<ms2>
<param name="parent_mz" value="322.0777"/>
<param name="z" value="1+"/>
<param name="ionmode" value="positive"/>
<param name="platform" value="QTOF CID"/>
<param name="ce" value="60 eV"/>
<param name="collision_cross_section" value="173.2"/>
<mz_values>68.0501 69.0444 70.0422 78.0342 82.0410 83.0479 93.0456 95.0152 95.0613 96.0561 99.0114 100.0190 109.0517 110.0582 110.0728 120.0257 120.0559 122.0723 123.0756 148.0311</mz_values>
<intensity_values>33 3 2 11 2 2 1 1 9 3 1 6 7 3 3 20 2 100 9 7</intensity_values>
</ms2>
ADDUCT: [M+H]+
FORMULA: C13H12FN5O2S
GROUPS: nitrile; sulfonamide; benzene ring; aryl fluoride
SMILES: N(C1CCCn2ncnc21)S(=O)(=O)c1ccc(F)cc1C#N
